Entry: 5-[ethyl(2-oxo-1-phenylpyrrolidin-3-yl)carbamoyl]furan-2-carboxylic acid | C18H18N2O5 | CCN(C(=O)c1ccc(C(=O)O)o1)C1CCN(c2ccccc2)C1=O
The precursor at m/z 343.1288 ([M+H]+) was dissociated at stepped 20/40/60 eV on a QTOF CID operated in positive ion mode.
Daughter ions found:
strong (>30%): 106.0657 [C7H8N+] 139.0032 [C6H3O4+] 343.1294 [C18H19N2O5+]
medium (5-30%): 77.0394 [C6H5+] 95.0133 [C5H3O2+] 132.0814 [C9H10N+] 160.0763 [C10H10NO+] 203.1189 [C12H15N2O+] 210.0768 [C10H12NO4+] 231.1133 [C13H15N2O2+] 325.1195 [C18H17N2O4+]
weak (<5%): 79.0549 [C6H7+] 158.0606 [C10H8NO+] 244.0606
